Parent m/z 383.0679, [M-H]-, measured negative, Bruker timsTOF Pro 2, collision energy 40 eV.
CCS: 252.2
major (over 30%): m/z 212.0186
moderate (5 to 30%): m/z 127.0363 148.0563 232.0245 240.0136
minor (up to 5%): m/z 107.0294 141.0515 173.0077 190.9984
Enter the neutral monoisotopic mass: 384.0755
Deduce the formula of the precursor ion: C17H14F3N2O3S-
List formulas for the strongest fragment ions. 232.0245 C9H8F2NO2S-; 212.0186 C9H7FNO2S-; 127.0363 C7H5F2-
Ion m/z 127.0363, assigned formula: C7H5F2-
Going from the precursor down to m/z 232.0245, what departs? C8H6FNO
Top-ranked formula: C17H15F3N2O3S
Determine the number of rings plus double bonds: 10
Key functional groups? lactam, sulfonamide, benzene ring, aryl fluoride
Proposed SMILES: Cc1cc(S(=O)(=O)NC2CCN(c3ccccc3F)C2=O)c(F)cc1F
Structure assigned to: 2,4-difluoro-N-[1-(2-fluorophenyl)-2-oxopyrrolidin-3-yl]-5-methylbenzene-1-sulfonamide
